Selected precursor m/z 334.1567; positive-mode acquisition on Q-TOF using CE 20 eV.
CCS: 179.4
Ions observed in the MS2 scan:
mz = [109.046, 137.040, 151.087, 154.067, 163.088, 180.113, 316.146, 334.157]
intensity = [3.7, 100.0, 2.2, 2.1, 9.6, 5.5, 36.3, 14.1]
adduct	[M+H]+
neutral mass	333.1489
neutral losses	H2O (water) to 316.146
formula	C17H20FN3O3
smiles	Cc1noc(C2CC(O)C(CNC(=O)c3cccc(F)c3C)C2)n1
